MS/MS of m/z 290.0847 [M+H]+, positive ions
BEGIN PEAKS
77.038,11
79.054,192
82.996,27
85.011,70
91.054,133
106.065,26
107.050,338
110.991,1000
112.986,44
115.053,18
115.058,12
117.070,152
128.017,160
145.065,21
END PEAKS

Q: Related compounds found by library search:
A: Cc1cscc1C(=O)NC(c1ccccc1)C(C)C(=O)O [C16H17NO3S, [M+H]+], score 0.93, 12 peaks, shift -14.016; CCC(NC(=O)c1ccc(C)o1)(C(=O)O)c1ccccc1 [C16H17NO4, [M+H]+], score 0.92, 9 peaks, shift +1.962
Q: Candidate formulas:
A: C9H14F3NO6 (+0.4 ppm), C15H15NO3S (+0.6 ppm), C11H17ClN3O2P (+9.5 ppm); 39 CHNOPSFCl formulas within 10 ppm
Q: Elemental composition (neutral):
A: C15H15NO3S
Q: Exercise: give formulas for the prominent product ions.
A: 128.017 C5H6NOS+; 117.070 C9H9+; 110.991 C5H3OS+; 91.054 C7H7+; 79.054 C6H7+
Q: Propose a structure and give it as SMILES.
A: CC(C(=O)O)C(NC(=O)c1cccs1)c1ccccc1
Q: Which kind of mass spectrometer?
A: Bruker timsTOF Pro 2
Q: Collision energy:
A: 40 eV
Q: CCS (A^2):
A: 162.1
